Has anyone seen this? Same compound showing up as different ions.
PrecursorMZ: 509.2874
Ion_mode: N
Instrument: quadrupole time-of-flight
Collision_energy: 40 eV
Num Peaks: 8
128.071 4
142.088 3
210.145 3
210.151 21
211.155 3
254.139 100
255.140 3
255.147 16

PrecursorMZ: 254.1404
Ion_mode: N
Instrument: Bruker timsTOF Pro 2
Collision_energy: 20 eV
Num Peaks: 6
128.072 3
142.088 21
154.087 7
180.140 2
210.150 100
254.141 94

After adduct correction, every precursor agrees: 255.1473 from 509.2874 as [2M-H]-; 255.1477 from 254.1404 as [M-H]-.
Formula	C13H21NO4
Fragments	from the [2M-H]- precursor, 254.139 C13H20NO4-; 210.151 C12H20NO2-; 142.088 C7H12NO2-; 128.071 C6H10NO2-
Smiles	CC1CCC(C(=O)O)CN1C(=O)C1CCCOC1
